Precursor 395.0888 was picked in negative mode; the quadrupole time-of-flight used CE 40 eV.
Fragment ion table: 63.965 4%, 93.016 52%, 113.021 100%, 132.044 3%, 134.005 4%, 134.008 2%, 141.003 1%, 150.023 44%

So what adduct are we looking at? [M-H]-. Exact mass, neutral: 396.0955. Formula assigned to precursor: C18H17F2N2O4S-. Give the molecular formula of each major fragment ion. 150.023 C4H8NO3S-, 134.005 C7HFNO-, 132.044 C8H6NO-, 113.021 C6H3F2-. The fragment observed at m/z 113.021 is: C6H3F2-. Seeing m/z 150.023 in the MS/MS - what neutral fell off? C14H9F2NO. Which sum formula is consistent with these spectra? C18H18F2N2O4S. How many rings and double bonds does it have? 10. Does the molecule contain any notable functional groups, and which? amide, sulfonamide, benzene ring, morpholine, aryl fluoride. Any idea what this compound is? 2,5-difluoro-N-{[2-(morpholine-4-sulfonyl)phenyl]methyl}benzamide. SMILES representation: O=C(NCc1ccccc1S(=O)(=O)N1CCOCC1)c1cc(F)ccc1F.
